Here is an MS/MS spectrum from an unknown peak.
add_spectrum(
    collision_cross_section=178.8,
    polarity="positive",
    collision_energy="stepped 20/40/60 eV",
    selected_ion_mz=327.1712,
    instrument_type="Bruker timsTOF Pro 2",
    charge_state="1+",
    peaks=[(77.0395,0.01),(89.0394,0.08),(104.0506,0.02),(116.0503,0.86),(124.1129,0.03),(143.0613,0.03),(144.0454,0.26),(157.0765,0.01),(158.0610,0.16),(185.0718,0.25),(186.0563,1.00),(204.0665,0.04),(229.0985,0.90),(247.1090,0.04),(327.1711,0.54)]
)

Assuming [M+H]+, subtracting the adduct gives 327.1712 - 1.0073 = 326.1639 Da for the neutral.
For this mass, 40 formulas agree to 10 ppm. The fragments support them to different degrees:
C10H24FN6O3P +2.4 ppm, 63%
C19H22N2O3 +2.7 ppm, 99%
C12H19FN8O2 +7.4 ppm, 63%
The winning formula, C19H22N2O3, shows a +2.7 ppm deviation and RDBE 10.
Main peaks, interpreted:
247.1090 C13H15N2O3+, loss of C6H8
229.0985 C13H13N2O2+, loss of C6H10O
204.0665 C11H10NO3+, loss of C8H13N
186.0563 C11H8NO2+, loss of C8H15NO
185.0718 C11H9N2O+, loss of C8H14O2
158.0610 C10H8NO+, loss of C9H15NO2
144.0454 C9H6NO+, loss of C10H17NO2
124.1129 C8H14N+, loss of C11H9NO3
116.0503 C8H6N+, loss of C11H17NO3
Hit: 4-(5-methyl-2-phenyl-1,3-oxazole-4-carbonyl)-octahydro-2H-1,4-benzoxazine, C19H22N2O3, Cc1oc(-c2ccccc2)nc1C(=O)N1CCOC2CCCCC21
